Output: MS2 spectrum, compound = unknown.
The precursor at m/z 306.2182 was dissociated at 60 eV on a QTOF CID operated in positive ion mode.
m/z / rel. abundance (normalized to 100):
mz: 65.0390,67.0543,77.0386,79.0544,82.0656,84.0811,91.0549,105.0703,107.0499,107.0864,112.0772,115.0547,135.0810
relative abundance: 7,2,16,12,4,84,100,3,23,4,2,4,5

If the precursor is [M+H]+, then M = 306.2182 - 1.0073 = 305.2109 Da.
Exam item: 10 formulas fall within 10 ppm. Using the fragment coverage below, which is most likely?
C10H27N9S -0.3 ppm, 43%
C17H27N3O2 +2.0 ppm, 100%
C12H28ClN7 +4.8 ppm, 43%
C12H25F2N7 -9.9 ppm, 44%
C15H26F3N3 +10.0 ppm, 43%
The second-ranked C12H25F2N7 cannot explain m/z 107.0499, whereas C17H27N3O2 assigns it as C7H7O+.
C17H27N3O2 explains the most fragment signal, so it is taken as the formula (+2.0 ppm, 6 rings plus double bonds).
Taking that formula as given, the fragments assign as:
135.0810 C9H11O+, loss of C8H17N3O
107.0864 C8H11+, loss of C9H17N3O2
107.0499 C7H7O+, loss of C10H21N3O
91.0549 C7H7+, loss of C10H21N3O2; benzyl/tropylium
84.0811 C5H10N+, loss of C12H18N2O2; tetrahydropyridinium (piperidine type)
82.0656 C5H8N+, loss of C12H20N2O2
79.0544 C6H7+, loss of C11H21N3O2
77.0386 C6H5+, loss of C11H23N3O2; phenyl
65.0390 C5H5+, loss of C12H23N3O2
These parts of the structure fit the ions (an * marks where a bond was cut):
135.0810 *Cc1ccccc1OCC
91.0549 *Cc1ccccc1*
82.0656 *C1CCCN(*)C1
79.0544 *c1ccccc1*
So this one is 3-(dimethylamino)-N-[(2-ethoxyphenyl)methyl]piperidine-1-carboxamide, C17H27N3O2, with SMILES C(NC(=O)N1CCCC(N(C)C)C1)c1ccccc1OCC.
